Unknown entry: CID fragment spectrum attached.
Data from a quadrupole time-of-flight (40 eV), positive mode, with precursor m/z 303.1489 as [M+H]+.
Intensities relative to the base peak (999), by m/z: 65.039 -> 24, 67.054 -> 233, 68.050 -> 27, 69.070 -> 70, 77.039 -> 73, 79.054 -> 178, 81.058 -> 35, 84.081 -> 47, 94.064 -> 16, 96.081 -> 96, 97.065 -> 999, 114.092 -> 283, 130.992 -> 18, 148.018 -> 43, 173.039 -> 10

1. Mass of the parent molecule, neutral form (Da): 302.1413
2. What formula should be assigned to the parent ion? C12H23N4O3S+
3. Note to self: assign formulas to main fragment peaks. 114.092 C6H12NO+; 97.065 C6H9O+; 96.081 C6H10N+; 79.054 C6H7+; 67.054 C5H7+
4. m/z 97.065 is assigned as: C6H9O+
5. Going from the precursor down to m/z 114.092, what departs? C6H11N3O2S
6. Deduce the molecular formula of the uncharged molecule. C12H22N4O3S
7. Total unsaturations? 4
8. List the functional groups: primary amine; sulfonamide; pyrazole
9. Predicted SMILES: CC(C)n1cc(S(=O)(=O)NC2(CN)CCOCC2)cn1
